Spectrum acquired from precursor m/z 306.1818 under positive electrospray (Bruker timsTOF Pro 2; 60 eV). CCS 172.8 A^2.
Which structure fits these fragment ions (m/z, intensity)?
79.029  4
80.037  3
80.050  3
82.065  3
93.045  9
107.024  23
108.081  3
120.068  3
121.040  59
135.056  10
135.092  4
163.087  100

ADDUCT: [M+H]+
NEUTRAL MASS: 305.1739
FRAGMENTS: 163.087 C9H11N2O+, 121.040 C6H5N2O+, 107.024 C5H3N2O+
FORMULA: C16H23N3O3
NAME: methyl 2-(1-{7-methyl-5H,6H,7H,8H-imidazo[1,2-a]pyridine-2-carbonyl}pyrrolidin-2-yl)acetate
SMILES: COC(=O)CC1CCCN1C(=O)c1cn2c(n1)CC(C)CC2
